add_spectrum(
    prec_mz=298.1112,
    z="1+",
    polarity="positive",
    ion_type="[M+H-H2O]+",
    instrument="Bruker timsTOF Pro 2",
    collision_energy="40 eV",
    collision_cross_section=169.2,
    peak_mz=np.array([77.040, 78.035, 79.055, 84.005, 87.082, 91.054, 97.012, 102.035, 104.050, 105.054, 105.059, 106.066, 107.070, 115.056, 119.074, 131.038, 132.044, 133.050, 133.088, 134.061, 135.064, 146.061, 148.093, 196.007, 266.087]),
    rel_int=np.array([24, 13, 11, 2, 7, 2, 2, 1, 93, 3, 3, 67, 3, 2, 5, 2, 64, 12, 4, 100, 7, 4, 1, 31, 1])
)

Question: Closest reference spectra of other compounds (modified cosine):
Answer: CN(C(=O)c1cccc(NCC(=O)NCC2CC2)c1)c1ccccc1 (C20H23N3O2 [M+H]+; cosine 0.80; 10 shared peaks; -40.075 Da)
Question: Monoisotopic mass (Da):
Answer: 315.1140
Question: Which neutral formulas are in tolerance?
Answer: C9H20Cl2FN7 (+1.1 ppm), C14H21NO5S (+1.4 ppm), C11H23Cl2N3O3 (+9.0 ppm); 43 CHNOPSFCl formulas within 10 ppm
Question: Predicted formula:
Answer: C14H21NO5S
Question: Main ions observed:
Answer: 134.061 C8H8NO+, 106.066 C7H8N+, 104.050 C7H6N+
Question: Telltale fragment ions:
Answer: 77.040 = phenyl
Question: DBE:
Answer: 5
Question: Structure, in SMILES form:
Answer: COC(CS(=O)(=O)Nc1ccc(C(=O)O)c(C)c1)C(C)C
